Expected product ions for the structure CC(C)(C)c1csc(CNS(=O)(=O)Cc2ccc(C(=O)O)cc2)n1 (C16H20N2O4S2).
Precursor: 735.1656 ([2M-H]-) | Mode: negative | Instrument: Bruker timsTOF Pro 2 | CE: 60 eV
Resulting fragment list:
113.043 68
135.045 451
140.054 130
170.028 46
209.039 66
215.032 197
226.019 142
233.043 913
259.128 45
367.079 999
CCS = 260.5
